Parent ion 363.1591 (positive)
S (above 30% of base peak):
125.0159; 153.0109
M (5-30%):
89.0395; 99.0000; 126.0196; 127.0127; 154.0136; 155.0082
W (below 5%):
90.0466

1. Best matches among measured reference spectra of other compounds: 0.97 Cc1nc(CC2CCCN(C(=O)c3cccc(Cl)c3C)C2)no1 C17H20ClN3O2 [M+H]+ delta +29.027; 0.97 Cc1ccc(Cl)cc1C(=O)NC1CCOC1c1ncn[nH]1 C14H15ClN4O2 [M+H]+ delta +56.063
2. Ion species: [M+H]+
3. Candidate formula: C18H23ClN4O2
4. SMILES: Cc1ccc(C(=O)N2CCCCC2c2nnc(CN(C)C)o2)cc1Cl
5. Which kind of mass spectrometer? Bruker timsTOF Pro 2
6. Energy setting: 60 eV
7. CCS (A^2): 186.0
